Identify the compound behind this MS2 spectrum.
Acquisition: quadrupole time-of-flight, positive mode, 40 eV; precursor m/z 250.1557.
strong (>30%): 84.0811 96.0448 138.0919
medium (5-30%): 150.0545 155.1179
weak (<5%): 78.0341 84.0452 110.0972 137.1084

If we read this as [M+H]+, the neutral should be 250.1557 - 1.0073 = 249.1484 Da.
Neutral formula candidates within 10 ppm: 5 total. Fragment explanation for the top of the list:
C10H20FN3O3 -1.8 ppm, 39%
C13H19N3O2 +2.8 ppm, 100%
C8H20ClN7 +6.2 ppm, 43%
C8H20ClN7 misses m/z 84.0452; C13H19N3O2 gets it as C4H6NO+.
In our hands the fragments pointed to C13H19N3O2: +2.8 ppm, RDBE 6.
Consistent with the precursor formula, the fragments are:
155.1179 C8H15N2O+, loss of C5H5NO
150.0545 C8H8NO2+, loss of C5H12N2
138.0919 C8H12NO+, loss of C5H8N2O
96.0448 C5H6NO+, loss of C8H14N2O
84.0811 C5H10N+, loss of C8H10N2O2; tetrahydropyridinium (piperidine type)
Structural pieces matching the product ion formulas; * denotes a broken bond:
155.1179 *CCC(=O)N1CCCC(N)C1
150.0545 *C(=O)CCn1ccccc1=O
138.0919 *CCC(=O)N1CCCC(*)C1
96.0448 *n1ccccc1=O
Identified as 1-[3-(3-aminopiperidin-1-yl)-3-oxopropyl]-1,2-dihydropyridin-2-one (C13H19N3O2); SMILES: NC1CCCN(C(=O)CCn2ccccc2=O)C1
